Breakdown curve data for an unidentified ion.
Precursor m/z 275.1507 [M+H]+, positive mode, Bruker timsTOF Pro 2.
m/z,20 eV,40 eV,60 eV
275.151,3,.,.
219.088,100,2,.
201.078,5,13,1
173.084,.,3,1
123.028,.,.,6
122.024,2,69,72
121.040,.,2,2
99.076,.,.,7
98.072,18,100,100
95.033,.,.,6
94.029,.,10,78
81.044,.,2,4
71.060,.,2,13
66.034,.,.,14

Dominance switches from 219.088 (C10H11N4O2+) to 98.072 (C4H8N3+) across the collision energy range.
Q: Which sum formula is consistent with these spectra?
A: C14H18N4O2
Q: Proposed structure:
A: Cc1cnc(NC(=O)c2ccc(OC(C)(C)C)nc2)[nH]1
Q: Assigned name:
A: 6-(tert-butoxy)-N-(5-methyl-1H-imidazol-2-yl)pyridine-3-carboxamide
